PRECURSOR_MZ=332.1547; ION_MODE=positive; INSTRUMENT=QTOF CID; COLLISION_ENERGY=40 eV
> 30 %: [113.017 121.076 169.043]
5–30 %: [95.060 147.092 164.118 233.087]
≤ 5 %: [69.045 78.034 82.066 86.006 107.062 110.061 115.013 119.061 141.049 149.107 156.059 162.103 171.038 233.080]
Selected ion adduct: [M+H]+. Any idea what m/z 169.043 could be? C7H9N2OS+. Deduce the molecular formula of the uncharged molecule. C16H21N5OS. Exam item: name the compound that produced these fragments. N-(4-{[4-(pyridin-2-yl)piperazin-1-yl]methyl}-1,3-thiazol-2-yl)propanamide. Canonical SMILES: c1(N2CCN(Cc3csc(NC(=O)CC)n3)CC2)ccccn1.
